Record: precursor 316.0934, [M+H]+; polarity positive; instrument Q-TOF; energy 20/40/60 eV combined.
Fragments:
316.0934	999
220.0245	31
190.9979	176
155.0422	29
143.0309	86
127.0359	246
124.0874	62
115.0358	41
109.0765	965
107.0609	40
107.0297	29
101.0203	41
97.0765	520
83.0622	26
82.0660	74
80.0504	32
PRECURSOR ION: C13H16F2N3O2S+
FRAGMENTS: 190.9979 C7H5F2O2S+; 127.0359 C7H5F2+; 124.0874 C6H10N3+; 109.0765 C6H9N2+; 97.0765 C5H9N2+
FORMULA: C13H15F2N3O2S
RDBE: 7
SMILES: O=S(=O)(NCc1cnn(C)c1C)c1cc(F)c(C)cc1F
